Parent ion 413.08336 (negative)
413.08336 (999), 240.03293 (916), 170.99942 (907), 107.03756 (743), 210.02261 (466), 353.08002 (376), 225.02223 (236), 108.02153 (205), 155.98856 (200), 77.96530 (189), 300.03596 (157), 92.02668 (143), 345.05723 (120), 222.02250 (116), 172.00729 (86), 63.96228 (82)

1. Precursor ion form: [M-H]-
2. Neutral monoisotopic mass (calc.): 414.0919
3. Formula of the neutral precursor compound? C17H22N2O6S2
4. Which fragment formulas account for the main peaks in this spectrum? 353.08002 C15H17N2O6S-, 300.03596 C12H14NO4S2-, 240.03293 C10H10NO4S-, 225.02223 C10H9O4S-, 210.02261 C9H8NO3S-, 170.99942 C6H5NO3S-, 155.98856 C6H4O3S-, 77.96530 NO2S-
5. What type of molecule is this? Benzenoids > Benzene and substituted derivatives
6. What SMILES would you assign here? CC1(C)SCCN(S(=O)(=O)c2ccc(OCC#CCO)cc2)C1C(=O)NO
7. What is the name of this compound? Apratastat
8. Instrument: Orbitrap ID-X, MSn scans merged into one pseudo-MS2
9. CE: NCE 20/30/40/60 merged
